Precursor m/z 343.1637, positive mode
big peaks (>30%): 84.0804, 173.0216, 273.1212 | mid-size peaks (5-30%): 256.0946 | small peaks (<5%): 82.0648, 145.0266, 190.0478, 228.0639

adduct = [M+H]+
neutral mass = 342.1555
formula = C17H21F3N2O2
fragments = 273.1212 C13H16F3N2O+; 256.0946 C13H13F3NO+; 190.0478 C8H7F3NO+; 173.0216 C8H4F3O+; 84.0804 C5H10N+
smiles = CC(C)C(=O)N1CCC(NC(=O)c2ccc(C(F)(F)F)cc2)CC1
name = N-[1-(2-methylpropanoyl)piperidin-4-yl]-4-(trifluoromethyl)benzamide
instrument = Bruker timsTOF Pro 2
collision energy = 40 eV
ccs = 183.5
